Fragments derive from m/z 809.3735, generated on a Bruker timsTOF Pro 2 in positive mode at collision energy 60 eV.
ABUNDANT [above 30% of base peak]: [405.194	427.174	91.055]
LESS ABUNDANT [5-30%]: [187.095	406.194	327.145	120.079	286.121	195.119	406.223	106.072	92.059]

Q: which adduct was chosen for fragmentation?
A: [2M+H]+
Q: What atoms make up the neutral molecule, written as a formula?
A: C23H24N4O3
Q: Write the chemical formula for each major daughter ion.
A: 405.194 C23H25N4O3+, 327.145 C17H19N4O3+, 120.079 C8H10N+, 91.055 C7H7+
Q: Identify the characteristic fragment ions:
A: 91.055 = benzyl/tropylium
Q: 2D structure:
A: O=C(Cc1noc(C2CC(=O)N(Cc3ccccc3)C2)n1)NCCc1ccccc1
